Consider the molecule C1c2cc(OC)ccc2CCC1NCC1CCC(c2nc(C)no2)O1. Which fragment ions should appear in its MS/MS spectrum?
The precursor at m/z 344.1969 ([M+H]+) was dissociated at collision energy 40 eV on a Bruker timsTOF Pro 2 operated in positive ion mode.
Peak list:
161.096 100 C11H13O+
146.073 15 C8H8N3+
91.055 9 C7H7+
119.050 7 C8H7O+
121.065 6 C8H9O+
107.049 5 C7H7O+
167.082 4 C8H11N2O2+
129.070 4 C10H9+
105.070 4 C8H9+
131.086 4 C10H11+
133.065 3 C9H9O+
184.108 3 C8H14N3O2+
130.077 2 C10H10+
131.050 2 C9H7O+
111.056 2 C5H7N2O+
CCS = 180.9
